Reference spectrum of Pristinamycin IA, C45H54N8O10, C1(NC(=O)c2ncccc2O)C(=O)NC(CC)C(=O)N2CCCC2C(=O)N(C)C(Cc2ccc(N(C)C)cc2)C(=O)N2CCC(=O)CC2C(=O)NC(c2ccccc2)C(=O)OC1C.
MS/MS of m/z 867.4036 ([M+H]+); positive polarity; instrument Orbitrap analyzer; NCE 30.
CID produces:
peaks = {70.065: (8, "C4H8N+"), 134.096: (100, "C9H12N+"), 177.139: 7, 205.061: 46, 205.134: 5, 274.192: 6, 277.118: 7, 290.114: 26}
